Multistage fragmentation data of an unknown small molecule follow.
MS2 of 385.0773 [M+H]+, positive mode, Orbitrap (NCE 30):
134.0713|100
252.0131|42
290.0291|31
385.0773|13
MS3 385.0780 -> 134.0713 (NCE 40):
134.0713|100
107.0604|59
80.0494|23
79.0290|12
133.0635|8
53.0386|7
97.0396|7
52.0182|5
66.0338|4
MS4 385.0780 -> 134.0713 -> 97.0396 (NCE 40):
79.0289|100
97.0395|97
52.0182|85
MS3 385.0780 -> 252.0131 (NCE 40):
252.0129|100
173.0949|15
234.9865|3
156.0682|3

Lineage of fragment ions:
C17H18BrN6+ -(C10H10BrN3)-> C7H8N3+
C17H18BrN6+ -(C7H7N3)-> C10H11BrN3+
1. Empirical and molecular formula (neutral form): C17H17BrN6
2. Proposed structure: Cc1nc2nc(NC3CN(c4cnccn4)C3)ccc2c(C)c1Br
